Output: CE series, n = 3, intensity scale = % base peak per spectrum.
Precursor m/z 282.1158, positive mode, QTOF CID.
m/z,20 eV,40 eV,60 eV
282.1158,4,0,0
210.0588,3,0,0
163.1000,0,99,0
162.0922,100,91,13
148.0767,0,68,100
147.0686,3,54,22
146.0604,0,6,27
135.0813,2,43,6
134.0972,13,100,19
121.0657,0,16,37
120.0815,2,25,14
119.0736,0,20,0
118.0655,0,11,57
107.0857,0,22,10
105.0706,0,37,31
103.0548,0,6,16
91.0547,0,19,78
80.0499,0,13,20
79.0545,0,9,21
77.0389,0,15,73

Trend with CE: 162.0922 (C10H12NO+) dominant early, 148.0767 (C9H10NO+) dominant late.
Adduct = [M+H]+
Fragments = 163.1000 C10H13NO+, 162.0922 C10H12NO+, 148.0767 C9H10NO+, 147.0686 C9H9NO+, 146.0604 C9H8NO+, 135.0813 C9H11O+, 134.0972 C9H12N+, 121.0657 C8H9O+
Formula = C14H19NO3S
Smiles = Cc1cc(C)c2c(c1)N(S(=O)(=O)C1(C)CC1)CCO2
